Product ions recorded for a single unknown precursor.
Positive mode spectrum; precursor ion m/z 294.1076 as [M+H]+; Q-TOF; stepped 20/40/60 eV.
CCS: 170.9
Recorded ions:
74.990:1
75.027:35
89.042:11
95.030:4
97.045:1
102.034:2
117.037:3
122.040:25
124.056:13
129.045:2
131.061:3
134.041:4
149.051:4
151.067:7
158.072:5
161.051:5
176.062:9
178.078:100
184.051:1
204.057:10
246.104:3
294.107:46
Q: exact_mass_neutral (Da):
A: 293.0998
Q: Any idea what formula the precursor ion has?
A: C14H17FN3OS+
Q: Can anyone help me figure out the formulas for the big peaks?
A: 178.078 C9H9FN3+; 89.042 C4H9S+; 75.027 C3H7S+
Q: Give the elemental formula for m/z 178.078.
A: C9H9FN3+
Q: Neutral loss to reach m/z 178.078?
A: C5H8OS
Q: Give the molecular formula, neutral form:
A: C14H16FN3OS
Q: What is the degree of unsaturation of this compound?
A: 8
Q: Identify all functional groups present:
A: amide; thioether; benzene ring; pyrazole; aryl fluoride
Q: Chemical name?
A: N-[1-(2-fluorophenyl)-1H-pyrazol-4-yl]-3-(methylsulfanyl)butanamide
Q: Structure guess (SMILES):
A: CSC(C)CC(=O)Nc1cnn(-c2ccccc2F)c1
